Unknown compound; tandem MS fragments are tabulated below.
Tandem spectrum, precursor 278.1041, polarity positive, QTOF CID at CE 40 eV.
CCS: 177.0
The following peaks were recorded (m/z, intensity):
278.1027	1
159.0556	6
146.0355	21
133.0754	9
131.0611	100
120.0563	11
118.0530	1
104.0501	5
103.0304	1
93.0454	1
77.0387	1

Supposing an [M+H]+ ion, M works out to 278.1041 - 1.0073 = 277.0968 Da.
23 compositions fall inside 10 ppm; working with C15H11N5O (+1.7 ppm; RDBE 13).
Fragment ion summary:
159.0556 C9H7N2O+, loss of C6H5N3
146.0355 C7H4N3O+, loss of C8H8N2
133.0754 C8H9N2+, loss of C7H3N3O
131.0611 C8H7N2+, loss of C7H5N3O
120.0563 C6H6N3+, loss of C9H6N2O
Portions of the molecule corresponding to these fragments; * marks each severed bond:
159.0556 *C(=O)Cc1c[nH]c2ncccc12
146.0355 *C(=O)Nc1cncc(C#N)c1
133.0754 *Cc1c[nH]c2ncccc12
131.0611 *Cc1c[nH]c2ncccc12
Matched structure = N-(5-cyanopyridin-3-yl)-2-{1H-pyrrolo[2,3-b]pyridin-3-yl}acetamide, C15H11N5O, N#Cc1cncc(NC(=O)Cc2c[nH]c3ncccc23)c1
